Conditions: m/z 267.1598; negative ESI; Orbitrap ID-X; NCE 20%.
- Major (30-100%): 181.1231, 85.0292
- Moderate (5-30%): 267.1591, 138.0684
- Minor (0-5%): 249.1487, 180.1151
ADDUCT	[M-H]-
CANDIDATE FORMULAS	C15H24O4 (-1.4 ppm), C16H25FS (+3.6 ppm), C8H24N6O2S (-4.0 ppm); 7 CHNOPSFCl formulas within 5 ppm
FORMULA	C15H24O4
FRAGMENTS	181.1231 C11H17O2-, 138.0684 C8H10O2-, 85.0292 C4H5O2-
CLASS	Monoterpenoids
SMILES	CC(C)C(=O)C1(C(C)CC(=O)O)CCC(C)C(=O)C1
NAME	Acoric acid
